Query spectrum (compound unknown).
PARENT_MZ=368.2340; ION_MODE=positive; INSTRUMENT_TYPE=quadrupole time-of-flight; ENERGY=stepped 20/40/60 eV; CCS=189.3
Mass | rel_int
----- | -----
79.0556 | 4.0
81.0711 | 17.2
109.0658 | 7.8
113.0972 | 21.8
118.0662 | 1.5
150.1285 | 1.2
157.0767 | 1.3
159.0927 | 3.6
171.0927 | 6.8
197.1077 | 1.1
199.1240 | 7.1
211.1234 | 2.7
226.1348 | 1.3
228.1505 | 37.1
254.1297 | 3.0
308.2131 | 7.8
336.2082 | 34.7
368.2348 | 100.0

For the [M+H]+ case the neutral comes to 368.2340 - 1.0073 = 367.2267 Da.
Candidates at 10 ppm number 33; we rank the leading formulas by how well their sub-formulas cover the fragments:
C22H29N3O2 +2.0 ppm, 87%
C15H26FN9O +6.2 ppm, 84%
C13H31FN7O2P +1.7 ppm, 82%
C12H27F2N9O2 +3.1 ppm, 81%
C12H30FN9OS -2.9 ppm, 54%
Candidate C22H29N3O2 preferred (+2.0 ppm, RDBE 10); candidates such as C15H26FN9O achieve the same coverage only with more heteroatom kinds.
Breaking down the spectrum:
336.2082 C21H26N3O+, loss of methanol (CH4O)
308.2131 C20H26N3+, loss of C2H4O2
228.1505 C14H18N3+, loss of C8H12O2
199.1240 C13H15N2+, loss of C9H15NO2
113.0972 C7H13O+, loss of C15H17N3O
109.0658 C7H9O+, loss of C15H21N3O
81.0711 C6H9+, loss of C16H21N3O2
Spectrum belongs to 1-(1-methoxycyclohexanecarbonyl)-3-(4-phenyl-1H-imidazol-2-yl)piperidine (C22H29N3O2); structure given as C1CCC(OC)(C(=O)N2CCCC(c3nc(-c4ccccc4)c[nH]3)C2)CC1.
